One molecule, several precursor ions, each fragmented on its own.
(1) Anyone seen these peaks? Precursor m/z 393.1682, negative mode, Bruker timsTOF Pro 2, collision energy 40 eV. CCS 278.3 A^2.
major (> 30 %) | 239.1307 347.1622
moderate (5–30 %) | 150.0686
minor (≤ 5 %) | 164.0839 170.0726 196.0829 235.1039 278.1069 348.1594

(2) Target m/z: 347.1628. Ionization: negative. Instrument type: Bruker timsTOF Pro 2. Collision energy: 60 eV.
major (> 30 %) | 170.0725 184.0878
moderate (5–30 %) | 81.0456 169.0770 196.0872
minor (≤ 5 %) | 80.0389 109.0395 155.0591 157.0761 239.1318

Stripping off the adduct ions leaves 348.1700 from 393.1682 as [M+HCOO]-, 348.1701 from 347.1628 as [M-H]-.
Question: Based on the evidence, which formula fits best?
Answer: C19H20N6O
Question: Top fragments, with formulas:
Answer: from the [M-H]- precursor, 196.0872 C12H10N3-, 184.0878 C11H10N3-, 170.0725 C10H8N3-, 169.0770 C11H9N2-, 81.0456 C4H5N2-
Question: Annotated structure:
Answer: O=C(c1cn[nH]c1C)N1CCN(c2ccnc(-c3ccccc3)n2)CC1
